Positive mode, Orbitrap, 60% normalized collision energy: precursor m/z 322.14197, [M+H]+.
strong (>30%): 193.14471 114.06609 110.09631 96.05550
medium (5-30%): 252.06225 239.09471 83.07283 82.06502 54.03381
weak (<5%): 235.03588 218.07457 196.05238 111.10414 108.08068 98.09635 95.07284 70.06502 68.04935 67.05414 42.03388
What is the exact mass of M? 321.1356. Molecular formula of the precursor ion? C15H21ClN5O+. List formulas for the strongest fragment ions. 193.14471 C10H17N4+, 110.09631 C7H12N+, 96.05550 C4H6N3+. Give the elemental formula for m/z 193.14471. C10H17N4+. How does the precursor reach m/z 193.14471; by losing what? C5H4ClNO. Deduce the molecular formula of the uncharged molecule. C15H20ClN5O. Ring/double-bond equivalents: 8. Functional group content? tertiary amine; pyridine; piperidine; aryl chloride. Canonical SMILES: Cn1ncnc1CN1CCC(COc2ccncc2Cl)CC1.
